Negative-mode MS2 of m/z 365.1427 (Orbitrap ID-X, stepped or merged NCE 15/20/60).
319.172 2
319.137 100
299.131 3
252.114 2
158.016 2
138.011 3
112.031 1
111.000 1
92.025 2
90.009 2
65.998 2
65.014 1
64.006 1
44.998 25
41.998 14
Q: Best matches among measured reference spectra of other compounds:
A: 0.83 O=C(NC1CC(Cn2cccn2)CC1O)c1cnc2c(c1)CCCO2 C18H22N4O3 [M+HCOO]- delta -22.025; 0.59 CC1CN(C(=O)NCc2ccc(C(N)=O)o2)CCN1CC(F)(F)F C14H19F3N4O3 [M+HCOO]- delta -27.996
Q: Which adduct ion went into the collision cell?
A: [M+HCOO]-
Q: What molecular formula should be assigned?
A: C16H18F2N4O
Q: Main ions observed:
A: 319.137 C16H17F2N4O-; 41.998 CNO-
Q: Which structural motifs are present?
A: urea; benzene ring; pyrazole
Q: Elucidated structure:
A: Cc1ccccc1CC1CN(C(=O)Nc2cnn(C(F)F)c2)C1
